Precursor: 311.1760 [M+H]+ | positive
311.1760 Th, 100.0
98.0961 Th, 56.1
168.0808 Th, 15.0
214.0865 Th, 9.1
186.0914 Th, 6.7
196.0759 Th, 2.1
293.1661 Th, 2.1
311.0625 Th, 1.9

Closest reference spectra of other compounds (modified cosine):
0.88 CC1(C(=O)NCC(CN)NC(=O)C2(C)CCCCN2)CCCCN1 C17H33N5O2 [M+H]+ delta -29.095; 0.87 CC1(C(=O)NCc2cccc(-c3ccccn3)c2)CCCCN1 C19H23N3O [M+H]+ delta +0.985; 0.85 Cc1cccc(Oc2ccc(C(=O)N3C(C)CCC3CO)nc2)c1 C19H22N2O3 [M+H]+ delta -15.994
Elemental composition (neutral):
C19H22N2O2
Elemental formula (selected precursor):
C19H23N2O2+
Annotated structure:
CC1CCC(O)CN1C(=O)c1nc2ccccc2cc1C1CC1
MS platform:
Orbitrap ID-X
CE:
NCE 20
